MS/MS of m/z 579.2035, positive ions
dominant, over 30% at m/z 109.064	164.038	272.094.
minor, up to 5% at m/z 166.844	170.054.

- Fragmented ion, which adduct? [2M+H]+
- How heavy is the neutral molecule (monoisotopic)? 289.0984
- Molecular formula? C12H19NO5S
- What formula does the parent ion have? C24H39N2O10S2+
- Top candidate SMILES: O=C(O)C(CNC(=O)C1CCCS1(=O)=O)CC1CC1
- Structure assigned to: 2-(cyclopropylmethyl)-3-[(1,1-dioxo-1lambda6-thiolan-2-yl)formamido]propanoic acid
- Which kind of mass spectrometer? Bruker timsTOF Pro 2
- Which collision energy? 40 eV
- Collision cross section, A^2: 223.6
